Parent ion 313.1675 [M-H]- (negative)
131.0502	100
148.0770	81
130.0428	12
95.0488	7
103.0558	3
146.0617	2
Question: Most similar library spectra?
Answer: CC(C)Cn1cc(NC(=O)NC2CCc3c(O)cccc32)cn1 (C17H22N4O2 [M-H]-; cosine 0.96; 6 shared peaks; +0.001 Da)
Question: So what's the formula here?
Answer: C17H22N4O2
Question: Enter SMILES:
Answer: Cc1cc(NC(=O)NC2CCc3c(O)cccc32)nn1C(C)C
Question: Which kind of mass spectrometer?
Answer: Bruker timsTOF Pro 2
Question: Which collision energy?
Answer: 40 eV
Question: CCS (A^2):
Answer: 181.4
